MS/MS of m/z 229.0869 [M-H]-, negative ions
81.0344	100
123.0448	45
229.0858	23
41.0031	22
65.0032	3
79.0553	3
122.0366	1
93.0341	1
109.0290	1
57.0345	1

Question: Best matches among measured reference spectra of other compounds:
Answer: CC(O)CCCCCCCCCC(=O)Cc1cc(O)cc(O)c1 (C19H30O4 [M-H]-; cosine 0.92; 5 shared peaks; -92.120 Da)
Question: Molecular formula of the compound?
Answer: C14H14O3
Question: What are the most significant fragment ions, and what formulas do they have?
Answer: 123.0448 C7H7O2-, 81.0344 C5H5O-
Question: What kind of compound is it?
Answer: Phenylpropanoids and polyketides / Stilbenes
Question: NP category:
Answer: Shikimates and Phenylpropanoids; Stilbenoids
Question: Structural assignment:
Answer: Oc1ccc(CCc2cc(O)cc(O)c2)cc1
Question: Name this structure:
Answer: Dihydroresveratrol
Question: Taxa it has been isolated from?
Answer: Hydrangea serrata, Hydrangea macrophylla
Question: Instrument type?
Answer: Orbitrap ID-X, MSn scans merged into one pseudo-MS2
Question: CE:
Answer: merged NCE 20/30/40/60
